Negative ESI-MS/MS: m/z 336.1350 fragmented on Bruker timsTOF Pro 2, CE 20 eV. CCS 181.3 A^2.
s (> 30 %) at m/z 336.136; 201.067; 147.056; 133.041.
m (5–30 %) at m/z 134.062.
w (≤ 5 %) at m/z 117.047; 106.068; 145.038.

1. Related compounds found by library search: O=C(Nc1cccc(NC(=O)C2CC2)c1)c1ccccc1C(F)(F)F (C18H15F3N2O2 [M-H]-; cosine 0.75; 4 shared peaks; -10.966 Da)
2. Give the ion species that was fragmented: [M-H]-
3. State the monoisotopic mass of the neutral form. 337.1426
4. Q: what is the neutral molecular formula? C19H19N3O3
5. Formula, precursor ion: C19H18N3O3-
6. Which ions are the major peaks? 201.067 C11H9N2O2-, 147.056 C8H7N2O-, 134.062 C8H8NO-, 133.041 C7H5N2O-
7. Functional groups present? amide, lactam, aniline nitrogen, benzene ring
8. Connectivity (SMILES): CC(Nc1ccc2c(c1)COC2)C(=O)N1CC(=O)Nc2ccccc21
